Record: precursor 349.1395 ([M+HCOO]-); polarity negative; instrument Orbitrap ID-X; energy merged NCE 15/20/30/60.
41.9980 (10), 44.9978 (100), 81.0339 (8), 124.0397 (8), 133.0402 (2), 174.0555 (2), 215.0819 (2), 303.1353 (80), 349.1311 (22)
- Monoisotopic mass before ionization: 304.1423
- Which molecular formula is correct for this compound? C16H20N2O4
- Which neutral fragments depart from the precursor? CH2O2 (formic acid from the adduct) to 303.1353
- Notable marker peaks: 41.9980 = cyanate
- Determine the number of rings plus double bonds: 8
- Substructures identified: amide; furan
- Top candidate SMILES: C(CCNC(=O)c1ccoc1C)CNC(=O)c1ccoc1C
